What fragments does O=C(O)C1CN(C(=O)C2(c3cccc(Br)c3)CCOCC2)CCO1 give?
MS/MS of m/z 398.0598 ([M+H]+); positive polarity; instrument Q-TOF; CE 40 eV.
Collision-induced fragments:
strong (>30%): 130.0780 142.0782 168.9654 182.9806 194.9806 208.9960 239.0072
medium (5-30%): 83.0495 104.0625 116.0627 129.0707 132.0661 132.0940 160.0890 180.9659 211.0113 220.9964
